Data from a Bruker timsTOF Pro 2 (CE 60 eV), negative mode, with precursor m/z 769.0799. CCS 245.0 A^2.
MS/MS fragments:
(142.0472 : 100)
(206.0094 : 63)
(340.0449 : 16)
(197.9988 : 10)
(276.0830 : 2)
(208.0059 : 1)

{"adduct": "[2M-H]-", "formula": "C16H13F2NO6S", "groups": "carboxylic acid; aniline nitrogen; sulfonamide; benzene ring; aryl fluoride", "smiles": "CN(c1ccc(F)c(F)c1)S(=O)(=O)c1cc2c(c(C(=O)O)c1)OCCO2", "name": "7-[(3,4-difluorophenyl)(methyl)sulfamoyl]-2,3-dihydro-1,4-benzodioxine-5-carboxylic acid"}
